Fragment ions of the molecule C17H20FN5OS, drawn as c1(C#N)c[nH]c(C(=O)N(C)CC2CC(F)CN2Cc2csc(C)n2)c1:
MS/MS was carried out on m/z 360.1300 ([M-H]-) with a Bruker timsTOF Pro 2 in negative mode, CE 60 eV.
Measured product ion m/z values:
big peaks | 90.0231, 104.0384, 91.0307
mid-size peaks | 160.0521, 118.0176, 148.0520, 146.0361
small peaks | 89.0143
